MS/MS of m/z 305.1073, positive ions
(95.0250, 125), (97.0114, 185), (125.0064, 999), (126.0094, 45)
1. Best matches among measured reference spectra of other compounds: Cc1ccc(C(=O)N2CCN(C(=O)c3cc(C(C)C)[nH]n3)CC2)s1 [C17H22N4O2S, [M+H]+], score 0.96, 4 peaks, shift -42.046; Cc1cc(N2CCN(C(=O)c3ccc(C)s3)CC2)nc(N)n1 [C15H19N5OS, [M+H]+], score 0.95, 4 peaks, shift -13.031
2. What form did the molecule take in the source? [M+H]+
3. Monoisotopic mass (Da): 304.0994
4. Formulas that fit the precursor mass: C9H19F2N2O5P (+0.2 ppm), C14H16N4O2S (+2.1 ppm), C10H21FO7S (+2.7 ppm); 51 CHNOPSFCl formulas within 10 ppm
5. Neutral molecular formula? C14H16N4O2S
6. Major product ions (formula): 125.0064 C6H5OS+, 97.0114 C5H5S+, 95.0250 C4H3N2O+
7. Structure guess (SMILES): Cc1ccc(C(=O)N2CCN(C(=O)c3cc[nH]n3)CC2)s1
8. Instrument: Bruker timsTOF Pro 2
9. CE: 60 eV
10. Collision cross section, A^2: 169.3
